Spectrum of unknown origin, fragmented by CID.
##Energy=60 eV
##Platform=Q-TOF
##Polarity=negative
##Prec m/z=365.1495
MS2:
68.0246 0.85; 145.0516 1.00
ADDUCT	[M+Cl]-
PRECURSOR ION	C16H22ClN6O2-
FORMULA	C16H22N6O2
RDBE	9
GROUPS	amide; tertiary amine; pyridine
SMILES	CN(C)C1(CNC(=O)c2ccnc(-n3cncn3)c2)CCOCC1
